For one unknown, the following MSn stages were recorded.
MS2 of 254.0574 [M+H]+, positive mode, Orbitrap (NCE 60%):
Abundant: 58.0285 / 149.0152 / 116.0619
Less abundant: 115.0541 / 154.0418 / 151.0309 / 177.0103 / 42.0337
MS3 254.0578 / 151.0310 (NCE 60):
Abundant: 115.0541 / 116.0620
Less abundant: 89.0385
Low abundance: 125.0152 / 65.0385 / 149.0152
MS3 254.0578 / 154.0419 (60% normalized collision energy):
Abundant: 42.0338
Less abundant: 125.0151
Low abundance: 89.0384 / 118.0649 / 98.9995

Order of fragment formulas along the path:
C12H13ClNO3+, minus C3H5NO3 gives C9H8Cl+
C12H13ClNO3+, minus C4H4O3 gives C8H9ClN+
Q: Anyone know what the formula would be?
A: C12H12ClNO3
Q: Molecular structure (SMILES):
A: C1(C(=O)O)CC(=O)N(C)C1c1cccc(Cl)c1
